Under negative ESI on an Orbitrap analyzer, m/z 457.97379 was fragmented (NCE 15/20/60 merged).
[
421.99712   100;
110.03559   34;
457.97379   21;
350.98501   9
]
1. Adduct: [M+Cl]-
2. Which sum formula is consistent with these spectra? C17H12Cl3N5O2
3. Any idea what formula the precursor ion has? C17H12Cl4N5O2-
4. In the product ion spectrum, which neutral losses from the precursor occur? ClH (hydrogen chloride) to 421.99712
5. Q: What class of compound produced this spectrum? Benzophenones
6. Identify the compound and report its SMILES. NC(=O)c1nnn(Cc2cc(Cl)c(C(=O)c3ccc(Cl)cc3)c(Cl)c2)c1N
7. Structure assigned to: Carboxyamidotriazole
